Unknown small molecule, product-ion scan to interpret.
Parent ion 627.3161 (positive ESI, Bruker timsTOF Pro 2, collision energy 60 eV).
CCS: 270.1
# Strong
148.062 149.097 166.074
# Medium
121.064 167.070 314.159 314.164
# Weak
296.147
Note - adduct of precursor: [2M+H]+
Formula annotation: C16H19N5O2
Give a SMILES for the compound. c1cc(C(CC)Nc2ccc3nnc(CO)n3n2)ccc1OC
